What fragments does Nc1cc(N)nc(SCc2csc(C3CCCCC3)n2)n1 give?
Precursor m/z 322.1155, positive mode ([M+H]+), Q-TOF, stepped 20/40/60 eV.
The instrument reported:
70.9960:11 83.0866:5[C6H11+] 98.0064:10[C4H4NS+] 110.0970:6 112.0223:3[C5H6NS+] 180.0850:74[C10H14NS+] 322.1165:100[C14H20N5S2+]
Collision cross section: 174.1
